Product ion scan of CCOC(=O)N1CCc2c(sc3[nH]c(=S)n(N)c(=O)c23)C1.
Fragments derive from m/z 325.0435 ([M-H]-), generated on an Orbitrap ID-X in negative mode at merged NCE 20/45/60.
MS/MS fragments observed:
57.9751 | 14
126.0111 | 3
207.9762 | 10 C8H4N2OS2-
223.9953 | 100 C8H6N3OS2-
253.0221 | 7 C9H9N4OS2-
325.0423 | 77 C12H13N4O3S2-
